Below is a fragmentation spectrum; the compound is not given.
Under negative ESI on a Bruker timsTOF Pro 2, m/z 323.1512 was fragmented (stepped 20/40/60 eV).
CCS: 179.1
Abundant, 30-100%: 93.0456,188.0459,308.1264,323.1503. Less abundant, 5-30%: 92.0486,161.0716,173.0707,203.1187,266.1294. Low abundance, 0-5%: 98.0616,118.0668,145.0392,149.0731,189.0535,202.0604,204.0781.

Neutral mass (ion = [M-H]-): 323.1512 + 1.0073 = 324.1585 Da.
Accurate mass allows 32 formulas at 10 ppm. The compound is C18H20N4O2 (-0.5 ppm, 11 rings plus double bonds).
Fragment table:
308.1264 C17H16N4O2-, loss of a methyl radical (CH3)
266.1294 C16H16N3O-, loss of C2H3NO
188.0459 C9H6N3O2-, loss of C9H13N
173.0707 C10H9N2O-, loss of C8H10N2O
93.0456 C5H5N2-, loss of C13H14N2O2
Q: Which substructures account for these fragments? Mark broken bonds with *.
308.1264 *N(C(=O)Nc1ccncc1)C1CCCN(c2ccccc2)C1=O
188.0459 *C(=O)C(*)N(C)C(=O)Nc1ccncc1
93.0456 *Nc1ccncc1
The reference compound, CN(C(=O)Nc1ccncc1)C1CCCN(c2ccccc2)C1=O, has the formula C18H20N4O2.
